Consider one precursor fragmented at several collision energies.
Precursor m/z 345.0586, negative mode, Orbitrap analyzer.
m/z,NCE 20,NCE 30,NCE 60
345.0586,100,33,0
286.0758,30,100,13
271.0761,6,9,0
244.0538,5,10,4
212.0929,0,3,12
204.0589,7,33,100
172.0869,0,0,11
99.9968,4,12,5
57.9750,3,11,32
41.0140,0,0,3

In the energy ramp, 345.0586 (C14H13N6OS2-) starts as the base peak and 204.0589 (C10H10N3S-) ends as it.
1. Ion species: [M-H]-
2. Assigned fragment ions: 244.0538 C12H10N3OS-, 204.0589 C10H10N3S-, 172.0869 C10H10N3-, 99.9968 C2H2N3S-, 57.9750 CNS-
3. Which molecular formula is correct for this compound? C14H14N6OS2
4. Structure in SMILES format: Cn1c(Cc2ccccc2)nnc1SCC(=O)Nc1nncs1
